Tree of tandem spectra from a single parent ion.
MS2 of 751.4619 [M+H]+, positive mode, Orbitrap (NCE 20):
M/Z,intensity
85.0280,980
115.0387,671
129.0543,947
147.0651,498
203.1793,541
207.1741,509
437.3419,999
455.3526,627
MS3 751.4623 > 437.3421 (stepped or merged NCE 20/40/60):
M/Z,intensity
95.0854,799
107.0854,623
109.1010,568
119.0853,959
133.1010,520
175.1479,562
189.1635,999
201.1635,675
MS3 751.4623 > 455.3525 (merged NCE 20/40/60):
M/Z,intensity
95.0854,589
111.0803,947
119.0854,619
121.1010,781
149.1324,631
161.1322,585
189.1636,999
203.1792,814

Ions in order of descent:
C41H67O12+ -(C11H22O10)-> C30H45O2+
C41H67O12+ -(C11H20O9)-> C30H47O3+
1. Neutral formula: C41H66O12
2. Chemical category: Lipids and lipid-like molecules > Prenol lipids > Triterpenoids
3. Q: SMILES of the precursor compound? CC1OC(OC2C(OC3CCC4(C)C(CCC5(C)C4CC=C4C6CC(C)(C)CCC6(C(=O)O)CCC45C)C3(C)CO)OCC(O)C2O)C(O)C(O)C1O
4. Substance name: alpha-Hederin
5. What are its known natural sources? Hedera helix, Kalopanax septemlobus, Hedera taurica, Acer pictum and others
